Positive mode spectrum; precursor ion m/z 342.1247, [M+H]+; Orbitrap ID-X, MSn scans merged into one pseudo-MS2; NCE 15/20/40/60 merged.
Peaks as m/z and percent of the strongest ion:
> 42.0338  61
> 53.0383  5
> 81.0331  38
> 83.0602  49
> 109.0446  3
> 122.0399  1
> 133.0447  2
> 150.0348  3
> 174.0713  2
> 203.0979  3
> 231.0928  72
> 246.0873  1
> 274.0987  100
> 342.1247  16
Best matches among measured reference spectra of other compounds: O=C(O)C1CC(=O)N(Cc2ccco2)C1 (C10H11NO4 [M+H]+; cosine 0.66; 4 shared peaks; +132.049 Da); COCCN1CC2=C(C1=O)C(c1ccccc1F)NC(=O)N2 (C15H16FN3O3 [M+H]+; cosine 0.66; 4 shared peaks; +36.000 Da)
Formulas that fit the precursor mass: C18H16FN3O3 (-0.4 ppm), C13H19F4N3OS (-3.1 ppm), C13H25ClFN3S2 (+3.5 ppm), C13H20ClN7S (-4.5 ppm); 33 CHNOPSFCl formulas within 5 ppm
Candidate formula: C18H16FN3O3
Which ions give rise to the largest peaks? 274.0987 C14H13FN3O2+; 231.0928 C13H12FN2O+; 83.0602 C4H7N2+; 81.0331 C5H5O+; 42.0338 C2H4N+
Top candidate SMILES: CN1C(=O)NC(c2ccc(F)cc2)C2=C1CN(Cc1ccco1)C2=O
